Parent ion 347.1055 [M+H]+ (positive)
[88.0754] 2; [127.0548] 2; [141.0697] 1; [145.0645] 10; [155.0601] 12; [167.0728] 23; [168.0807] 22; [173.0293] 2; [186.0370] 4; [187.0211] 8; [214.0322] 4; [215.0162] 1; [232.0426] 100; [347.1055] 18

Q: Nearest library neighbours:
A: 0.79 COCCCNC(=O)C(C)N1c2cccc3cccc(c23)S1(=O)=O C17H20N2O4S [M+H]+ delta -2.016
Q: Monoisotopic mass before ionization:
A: 346.0987
Q: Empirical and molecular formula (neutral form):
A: C17H18N2O4S
Q: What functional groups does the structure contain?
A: amide, aniline nitrogen, sulfonamide, benzene ring, morpholine
Q: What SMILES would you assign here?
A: CC(C(=O)N1CCOCC1)N1c2cccc3cccc(c23)S1(=O)=O
Q: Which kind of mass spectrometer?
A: Orbitrap ID-X
Q: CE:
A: stepped or merged NCE 20/30/60
